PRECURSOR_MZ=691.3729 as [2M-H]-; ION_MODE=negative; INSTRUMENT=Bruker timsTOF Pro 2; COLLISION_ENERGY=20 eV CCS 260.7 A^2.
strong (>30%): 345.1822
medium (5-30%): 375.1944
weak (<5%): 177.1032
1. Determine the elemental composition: C19H26N2O4
2. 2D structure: CCNC(=O)c1ccc(NC(=O)CC2(C(=O)O)CCCCC2)c(C)c1
3. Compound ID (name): 1-({[4-(ethylcarbamoyl)-2-methylphenyl]carbamoyl}methyl)cyclohexane-1-carboxylic acid
